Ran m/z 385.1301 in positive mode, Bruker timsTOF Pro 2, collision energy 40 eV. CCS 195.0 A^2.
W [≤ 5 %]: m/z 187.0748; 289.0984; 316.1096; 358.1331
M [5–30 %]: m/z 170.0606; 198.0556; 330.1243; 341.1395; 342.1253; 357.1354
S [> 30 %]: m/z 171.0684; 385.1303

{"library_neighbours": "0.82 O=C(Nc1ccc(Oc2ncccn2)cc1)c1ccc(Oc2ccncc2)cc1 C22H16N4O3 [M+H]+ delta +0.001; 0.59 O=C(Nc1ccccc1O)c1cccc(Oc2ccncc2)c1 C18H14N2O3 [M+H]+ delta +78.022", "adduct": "[M+H]+", "formula": "C22H16N4O3", "smiles": "c1ccnc(Oc2ccc(NC(=O)c3cccc(Oc4ccncc4)c3)cc2)n1"}
